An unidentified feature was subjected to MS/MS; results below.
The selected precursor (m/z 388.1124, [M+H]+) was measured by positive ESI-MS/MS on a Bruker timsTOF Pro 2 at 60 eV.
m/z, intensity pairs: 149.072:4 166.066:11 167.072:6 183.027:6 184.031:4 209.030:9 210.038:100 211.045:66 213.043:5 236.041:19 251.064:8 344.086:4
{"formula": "C22H17N3O2S", "smiles": "CN(C(=O)c1cc(-c2cccs2)nc2ccccc12)c1ccc(C(N)=O)cc1", "name": "N-(4-carbamoylphenyl)-N-methyl-2-(thiophen-2-yl)quinoline-4-carboxamide"}
